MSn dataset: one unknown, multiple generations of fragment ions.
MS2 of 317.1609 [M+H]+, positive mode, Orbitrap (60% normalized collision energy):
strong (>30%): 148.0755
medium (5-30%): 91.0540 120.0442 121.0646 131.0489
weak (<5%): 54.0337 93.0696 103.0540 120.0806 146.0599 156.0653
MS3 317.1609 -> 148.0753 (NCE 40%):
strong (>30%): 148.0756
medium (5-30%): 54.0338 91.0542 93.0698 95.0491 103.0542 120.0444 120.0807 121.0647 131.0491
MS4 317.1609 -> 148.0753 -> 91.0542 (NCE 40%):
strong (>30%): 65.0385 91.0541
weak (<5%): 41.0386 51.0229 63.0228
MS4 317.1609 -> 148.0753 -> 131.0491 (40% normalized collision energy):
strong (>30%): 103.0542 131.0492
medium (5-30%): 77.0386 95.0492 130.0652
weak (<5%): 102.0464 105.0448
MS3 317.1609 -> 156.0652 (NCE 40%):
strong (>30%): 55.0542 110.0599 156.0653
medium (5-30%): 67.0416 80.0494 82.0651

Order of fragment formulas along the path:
C16H21N4O3+ -(C7H11N3O2)-> C9H10NO+ -(C2H3NO)-> C7H7+
C16H21N4O3+ -(C7H11N3O2)-> C9H10NO+ -(H3N)-> C9H7O+
Assigned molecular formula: C16H20N4O3. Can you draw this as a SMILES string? COCCn1cc(NC(=O)C2NCCOc3ccccc32)cn1.
